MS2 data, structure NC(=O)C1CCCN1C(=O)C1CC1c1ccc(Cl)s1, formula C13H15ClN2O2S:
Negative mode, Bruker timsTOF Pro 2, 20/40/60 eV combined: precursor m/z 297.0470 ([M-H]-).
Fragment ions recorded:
89.040=32  109.010=49  118.996=139  121.010=146  146.990=132  148.024=26  153.062=22  164.017=57  190.036=31  190.070=27
191.079=33  199.087=37  261.070=1000  297.049=104
Ion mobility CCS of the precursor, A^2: 168.4
